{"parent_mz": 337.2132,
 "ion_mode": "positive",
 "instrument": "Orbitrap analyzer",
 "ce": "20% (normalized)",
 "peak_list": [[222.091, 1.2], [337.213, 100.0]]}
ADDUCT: [M+H]+
FORMULA: C19H24N6
SMILES: Cc1ccc(Nc2nc(N3CCCCC3)nc3c2cnn3C)c(C)c1
